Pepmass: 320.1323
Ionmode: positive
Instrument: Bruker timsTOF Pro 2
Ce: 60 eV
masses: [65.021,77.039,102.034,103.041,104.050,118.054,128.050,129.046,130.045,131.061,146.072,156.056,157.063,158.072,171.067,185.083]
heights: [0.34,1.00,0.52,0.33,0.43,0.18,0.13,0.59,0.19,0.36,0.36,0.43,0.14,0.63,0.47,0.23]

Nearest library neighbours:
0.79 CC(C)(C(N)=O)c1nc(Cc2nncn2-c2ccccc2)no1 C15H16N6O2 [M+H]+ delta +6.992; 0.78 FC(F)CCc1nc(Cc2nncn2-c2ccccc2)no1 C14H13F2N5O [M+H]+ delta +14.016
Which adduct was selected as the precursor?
[M+H]+
Possible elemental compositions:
C14H22FNO4S (-1.0 ppm), C15H15F2N5O (+1.7 ppm), C13H20F2N3O2P (-3.4 ppm); 41 CHNOPSFCl formulas within 10 ppm
Best-fit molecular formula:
C15H15F2N5O
What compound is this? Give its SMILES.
CC(C)(c1nc(Cc2nncn2-c2ccccc2)no1)C(F)F
